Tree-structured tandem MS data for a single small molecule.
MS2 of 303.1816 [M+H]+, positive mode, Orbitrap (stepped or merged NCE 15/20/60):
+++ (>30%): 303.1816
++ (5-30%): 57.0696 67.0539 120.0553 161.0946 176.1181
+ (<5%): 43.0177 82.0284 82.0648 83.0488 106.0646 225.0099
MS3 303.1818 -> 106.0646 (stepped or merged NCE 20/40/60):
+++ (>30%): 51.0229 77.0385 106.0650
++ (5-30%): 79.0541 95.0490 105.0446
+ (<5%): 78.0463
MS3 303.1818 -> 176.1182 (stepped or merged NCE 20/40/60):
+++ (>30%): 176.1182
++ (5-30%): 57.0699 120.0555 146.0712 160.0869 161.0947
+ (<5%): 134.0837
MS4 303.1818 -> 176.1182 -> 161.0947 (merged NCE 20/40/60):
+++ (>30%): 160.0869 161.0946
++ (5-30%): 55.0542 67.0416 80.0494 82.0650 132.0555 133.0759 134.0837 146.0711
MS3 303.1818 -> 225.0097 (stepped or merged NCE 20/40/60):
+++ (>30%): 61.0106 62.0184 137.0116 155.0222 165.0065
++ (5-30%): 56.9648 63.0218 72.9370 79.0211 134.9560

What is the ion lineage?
C16H23N4O2+ -(C6H9NO2)-> C10H14N3+ -(CH3)-> C9H11N3+
Give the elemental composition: C16H22N4O2. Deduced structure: CC(C)(C)c1cn2nc(C(=O)NCC3CCCO3)ccc2n1. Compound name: 2-tert-butyl-N-[(oxolan-2-yl)methyl]imidazo[1,2-b]pyridazine-6-carboxamide.
